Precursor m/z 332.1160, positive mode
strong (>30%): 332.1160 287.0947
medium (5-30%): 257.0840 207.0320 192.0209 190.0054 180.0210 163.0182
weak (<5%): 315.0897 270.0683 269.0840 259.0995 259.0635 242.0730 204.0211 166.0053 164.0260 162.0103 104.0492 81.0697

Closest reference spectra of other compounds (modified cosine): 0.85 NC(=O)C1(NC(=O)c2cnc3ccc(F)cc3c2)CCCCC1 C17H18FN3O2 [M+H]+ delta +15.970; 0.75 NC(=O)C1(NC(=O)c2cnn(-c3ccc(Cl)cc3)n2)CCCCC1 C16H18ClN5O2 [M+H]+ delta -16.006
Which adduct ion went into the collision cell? [M+H]+
Q: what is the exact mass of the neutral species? 331.1088
Formula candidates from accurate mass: C12H23F2NO3S2 (-0.1 ppm), C17H18ClN3O2 (-0.1 ppm), C8H20ClFN7O2P (-0.4 ppm); 25 CHNOPSFCl formulas within 5 ppm
What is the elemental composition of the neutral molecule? C17H18ClN3O2
Report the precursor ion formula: C17H19ClN3O2+
Substructures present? amide, benzene ring, pyridine, aryl chloride
Tentative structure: NC(=O)C1(NC(=O)c2ccc(Cl)c3ncccc23)CCCCC1
MS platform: Orbitrap ID-X
Energy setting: NCE 20/30/60 merged
